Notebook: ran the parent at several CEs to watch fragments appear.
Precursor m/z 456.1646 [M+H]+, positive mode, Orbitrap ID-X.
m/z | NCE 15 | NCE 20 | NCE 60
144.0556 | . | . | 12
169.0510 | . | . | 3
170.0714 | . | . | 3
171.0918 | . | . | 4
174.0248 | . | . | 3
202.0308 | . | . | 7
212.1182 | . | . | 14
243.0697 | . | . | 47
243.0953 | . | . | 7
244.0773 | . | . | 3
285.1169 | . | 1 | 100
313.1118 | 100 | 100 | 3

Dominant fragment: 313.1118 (C16H17N4OS+) at low energy, 285.1169 (C15H17N4S+) at high energy.
FORMULA: C21H25N7OS2
SMILES: CCCc1nnc(NC(=O)C(CC)Sc2nnc3c4ccccc4n(CCC)c3n2)s1
